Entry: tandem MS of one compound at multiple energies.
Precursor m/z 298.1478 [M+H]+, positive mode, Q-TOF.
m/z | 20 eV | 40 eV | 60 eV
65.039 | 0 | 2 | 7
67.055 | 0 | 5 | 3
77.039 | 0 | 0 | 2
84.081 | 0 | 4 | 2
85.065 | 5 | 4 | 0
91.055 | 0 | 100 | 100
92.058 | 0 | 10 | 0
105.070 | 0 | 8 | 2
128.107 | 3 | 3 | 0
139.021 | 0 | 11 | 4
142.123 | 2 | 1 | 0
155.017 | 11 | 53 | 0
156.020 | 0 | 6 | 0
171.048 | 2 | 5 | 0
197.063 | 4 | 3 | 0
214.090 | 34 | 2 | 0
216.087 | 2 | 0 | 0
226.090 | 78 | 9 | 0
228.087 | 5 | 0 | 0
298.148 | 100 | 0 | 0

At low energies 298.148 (C15H24NO3S+) dominates the spectrum; 91.055 (C7H7+) does so at high energies.
Formula	C15H23NO3S
Smiles	Cc1ccc(S(=O)(=O)CC(C)NC2CCOCC2)cc1
